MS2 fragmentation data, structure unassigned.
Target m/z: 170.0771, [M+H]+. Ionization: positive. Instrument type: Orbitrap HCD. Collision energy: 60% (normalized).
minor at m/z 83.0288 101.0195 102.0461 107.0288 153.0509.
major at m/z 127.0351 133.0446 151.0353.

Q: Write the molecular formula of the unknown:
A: C9H9F2N
Q: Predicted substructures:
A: primary amine; benzene ring; aryl fluoride
Q: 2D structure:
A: NC1CC1c1ccc(F)c(F)c1
